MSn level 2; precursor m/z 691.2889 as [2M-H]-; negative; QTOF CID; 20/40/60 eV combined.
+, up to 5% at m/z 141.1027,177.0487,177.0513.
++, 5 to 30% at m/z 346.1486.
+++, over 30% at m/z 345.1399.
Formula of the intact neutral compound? C17H22N4O2S
Candidate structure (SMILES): CCc1ccc2nc(NC(=O)N3CCC(CC(N)=O)CC3)sc2c1
Substance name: 4-(carbamoylmethyl)-N-(6-ethyl-1,3-benzothiazol-2-yl)piperidine-1-carboxamide
